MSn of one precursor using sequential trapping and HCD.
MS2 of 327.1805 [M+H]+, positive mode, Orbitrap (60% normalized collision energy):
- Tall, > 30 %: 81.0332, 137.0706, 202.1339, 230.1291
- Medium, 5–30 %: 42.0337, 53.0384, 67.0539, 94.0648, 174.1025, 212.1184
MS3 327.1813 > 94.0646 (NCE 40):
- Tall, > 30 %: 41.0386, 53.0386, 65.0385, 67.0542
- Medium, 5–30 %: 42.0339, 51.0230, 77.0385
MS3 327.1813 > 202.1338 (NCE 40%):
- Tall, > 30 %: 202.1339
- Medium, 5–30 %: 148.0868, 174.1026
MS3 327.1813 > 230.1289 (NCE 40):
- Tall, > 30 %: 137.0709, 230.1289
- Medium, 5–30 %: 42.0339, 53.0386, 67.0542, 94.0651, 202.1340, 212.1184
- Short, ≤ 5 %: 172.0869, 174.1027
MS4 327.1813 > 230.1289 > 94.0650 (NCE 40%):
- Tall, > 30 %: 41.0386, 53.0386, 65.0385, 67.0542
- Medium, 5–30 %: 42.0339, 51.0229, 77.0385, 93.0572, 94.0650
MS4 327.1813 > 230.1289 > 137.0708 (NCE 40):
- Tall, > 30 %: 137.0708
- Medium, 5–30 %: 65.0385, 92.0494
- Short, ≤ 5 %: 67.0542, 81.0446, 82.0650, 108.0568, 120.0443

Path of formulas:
C18H23N4O2+ -(C12H15N3O2)-> C6H8N+
C18H23N4O2+ -(C6H7NO2)-> C12H16N3+
C18H23N4O2+ -(C5H7NO)-> C13H16N3O+ -(C7H8N2O)-> C6H8N+
C18H23N4O2+ -(C5H7NO)-> C13H16N3O+ -(C6H7N)-> C7H9N2O+
Q: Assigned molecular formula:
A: C18H22N4O2
Q: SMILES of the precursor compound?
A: n1nc2c(cc1N1CCCC(C(=O)NCc3ccco3)C1)CCC2
